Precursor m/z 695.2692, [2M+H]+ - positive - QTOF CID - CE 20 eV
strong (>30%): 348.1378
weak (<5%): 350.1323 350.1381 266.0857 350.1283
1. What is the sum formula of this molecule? C17H21N3O3S
2. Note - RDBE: 9
3. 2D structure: C1CCN(C(=O)c2cccc(CS(C)(=O)=O)c2)C1c1cnn(C)c1
4. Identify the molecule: 4-{1-[3-(methanesulfonylmethyl)benzoyl]pyrrolidin-2-yl}-1-methyl-1H-pyrazole
